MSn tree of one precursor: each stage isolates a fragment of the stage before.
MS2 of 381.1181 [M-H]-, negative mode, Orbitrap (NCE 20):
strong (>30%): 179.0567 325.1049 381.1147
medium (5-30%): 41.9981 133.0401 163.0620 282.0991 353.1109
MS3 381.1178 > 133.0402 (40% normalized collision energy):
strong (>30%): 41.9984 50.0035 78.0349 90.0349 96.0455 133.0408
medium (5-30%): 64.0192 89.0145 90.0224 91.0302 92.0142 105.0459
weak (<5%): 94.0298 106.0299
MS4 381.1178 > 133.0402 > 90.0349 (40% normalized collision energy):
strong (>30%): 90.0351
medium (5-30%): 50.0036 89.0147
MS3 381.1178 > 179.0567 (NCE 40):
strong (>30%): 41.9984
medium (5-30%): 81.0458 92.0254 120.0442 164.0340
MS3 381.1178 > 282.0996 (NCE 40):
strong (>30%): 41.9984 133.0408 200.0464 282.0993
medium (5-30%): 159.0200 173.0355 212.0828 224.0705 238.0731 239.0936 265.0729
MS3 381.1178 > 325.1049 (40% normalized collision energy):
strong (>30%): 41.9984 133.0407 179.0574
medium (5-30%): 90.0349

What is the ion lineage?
C15H13N10O3- -(C8H8N8O2)-> C7H5N2O- -(CHNO)-> C6H4N-
C15H13N10O3- -(C8H6N6O)-> C7H7N4O2-
C15H13N10O3- -(CHN5O)-> C14H12N5O2-
Formula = C15H14N10O3
Smiles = Cn1ccnc1C1(CNC(=O)c2ccc(-c3nn[nH]n3)cn2)NC(=O)NC1=O
